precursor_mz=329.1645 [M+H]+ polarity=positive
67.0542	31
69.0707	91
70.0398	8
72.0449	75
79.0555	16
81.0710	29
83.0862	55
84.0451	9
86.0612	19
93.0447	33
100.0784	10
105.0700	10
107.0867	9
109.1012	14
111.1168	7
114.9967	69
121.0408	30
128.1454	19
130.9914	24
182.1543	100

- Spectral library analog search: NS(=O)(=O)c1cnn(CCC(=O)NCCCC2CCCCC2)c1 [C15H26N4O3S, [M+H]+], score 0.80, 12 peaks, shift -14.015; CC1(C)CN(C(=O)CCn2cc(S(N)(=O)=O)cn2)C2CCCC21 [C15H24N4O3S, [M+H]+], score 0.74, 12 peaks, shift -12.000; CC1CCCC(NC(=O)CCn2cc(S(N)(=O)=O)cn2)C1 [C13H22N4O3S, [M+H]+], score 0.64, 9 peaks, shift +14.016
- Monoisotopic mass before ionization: 328.1569
- Formulas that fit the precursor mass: C14H24N4O3S (+1.0 ppm), C10H20N10OS (+9.1 ppm), C14H29FO3S2 (+9.2 ppm); 41 CHNOPSFCl formulas within 10 ppm
- Give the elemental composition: C14H24N4O3S
- Key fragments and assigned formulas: 182.1543 C11H20NO+, 114.9967 C3H3N2OS+, 83.0862 C6H11+, 72.0449 C3H6NO+, 69.0707 C5H9+
- Chemical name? N-(2-cyclohexylethyl)-3-(4-sulfamoyl-1H-pyrazol-1-yl)propanamide
- Proposed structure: O=S(N)(=O)c1cnn(CCC(=O)NCCC2CCCCC2)c1
- Which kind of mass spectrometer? Bruker timsTOF Pro 2
- Collision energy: 60 eV
- CCS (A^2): 191.0
